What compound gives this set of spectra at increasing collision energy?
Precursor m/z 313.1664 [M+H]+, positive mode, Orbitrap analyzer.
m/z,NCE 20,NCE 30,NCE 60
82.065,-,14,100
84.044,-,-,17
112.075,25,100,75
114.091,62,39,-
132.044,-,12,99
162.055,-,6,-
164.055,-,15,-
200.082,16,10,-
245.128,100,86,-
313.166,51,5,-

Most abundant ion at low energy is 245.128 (C14H17N2O2+); at high energy it is 82.065 (C5H8N+).
Q: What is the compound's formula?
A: C17H20N4O2
Q: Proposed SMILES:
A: O=C(Nc1cccc(Cn2cccn2)c1)N1C2CCC1COC2
